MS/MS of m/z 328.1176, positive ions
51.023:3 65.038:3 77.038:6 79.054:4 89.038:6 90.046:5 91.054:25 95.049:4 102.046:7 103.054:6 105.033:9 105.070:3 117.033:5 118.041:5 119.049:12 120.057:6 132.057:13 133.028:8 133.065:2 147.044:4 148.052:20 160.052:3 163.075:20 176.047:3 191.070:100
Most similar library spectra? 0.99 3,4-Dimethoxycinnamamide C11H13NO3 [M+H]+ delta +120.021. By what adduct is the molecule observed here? [M+H]+. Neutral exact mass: 327.1107. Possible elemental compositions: C18H17NO5 (-1.1 ppm), C14H13F4N5 (-1.2 ppm), C19H18FNOS (+3.1 ppm), C11H17N7O3S (-3.2 ppm); 26 CHNOPSFCl formulas within 5 ppm. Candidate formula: C18H17NO5. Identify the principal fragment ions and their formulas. 191.070 C11H11O3+, 163.075 C10H11O2+, 148.052 C9H8O2+, 132.057 C9H8O+, 91.054 C7H7+. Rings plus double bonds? 11. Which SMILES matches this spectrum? COc1ccc(C=CC(=O)Nc2ccccc2C(=O)O)cc1OC. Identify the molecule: tranilast. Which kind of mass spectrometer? Orbitrap ID-X, MSn scans merged into one pseudo-MS2. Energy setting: merged NCE 15/20/40/60.
